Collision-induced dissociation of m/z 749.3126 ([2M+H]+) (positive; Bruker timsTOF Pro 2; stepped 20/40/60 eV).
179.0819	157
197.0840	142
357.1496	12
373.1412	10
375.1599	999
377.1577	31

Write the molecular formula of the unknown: C19H23ClN4O2. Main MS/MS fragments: 197.0840 C10H14ClN2+; 179.0819 C9H11N2O2+. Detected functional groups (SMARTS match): amide, pyridine, piperidine, pyrazole, aryl chloride. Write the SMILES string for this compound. c12c(C(=O)N3CCC(c4ccc(Cl)cn4)CC3)n[nH]c1C(C)OC(C)C2.
